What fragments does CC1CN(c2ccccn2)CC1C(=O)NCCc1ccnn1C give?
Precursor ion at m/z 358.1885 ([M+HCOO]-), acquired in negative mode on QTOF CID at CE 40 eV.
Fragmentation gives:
312.184;1.00 / 204.115;0.60 / 95.062;0.34 / 175.087;0.16 / 189.101;0.09 / 93.045;0.07
283.159;0.04 / 175.020;0.03
